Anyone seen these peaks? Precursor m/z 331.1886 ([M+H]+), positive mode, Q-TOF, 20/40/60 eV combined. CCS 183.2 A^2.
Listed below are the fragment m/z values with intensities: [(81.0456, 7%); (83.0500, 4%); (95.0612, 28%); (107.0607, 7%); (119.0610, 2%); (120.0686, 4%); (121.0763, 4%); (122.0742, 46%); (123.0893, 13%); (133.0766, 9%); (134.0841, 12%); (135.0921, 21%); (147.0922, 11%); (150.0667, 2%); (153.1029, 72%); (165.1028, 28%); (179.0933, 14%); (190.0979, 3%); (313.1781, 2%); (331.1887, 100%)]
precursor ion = C16H23N6O2+
fragments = 165.1028 C9H13N2O+; 153.1029 C8H13N2O+; 95.0612 C5H7N2+
formula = C16H22N6O2
rdbe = 9
groups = amide, aniline nitrogen, imidazole, pyrimidine
smiles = CNc1nc(C)cc(C(=O)NCC2CCOC2c2nccn2C)n1
name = 6-methyl-N-{[(2R,3S)-2-(1-methyl-1H-imidazol-2-yl)oxolan-3-yl]methyl}-2-(methylamino)pyrimidine-4-carboxamide
